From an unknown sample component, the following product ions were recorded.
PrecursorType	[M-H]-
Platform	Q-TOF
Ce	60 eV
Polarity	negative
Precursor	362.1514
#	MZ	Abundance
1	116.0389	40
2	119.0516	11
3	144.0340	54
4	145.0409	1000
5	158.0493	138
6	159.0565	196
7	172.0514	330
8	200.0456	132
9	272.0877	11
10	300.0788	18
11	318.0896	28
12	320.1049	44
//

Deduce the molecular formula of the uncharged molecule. C21H21N3O3
Elucidated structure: CC(C)N(Cc1nc2ccccc2c(=O)[nH]1)C(=O)c1ccc2c(c1)COC2
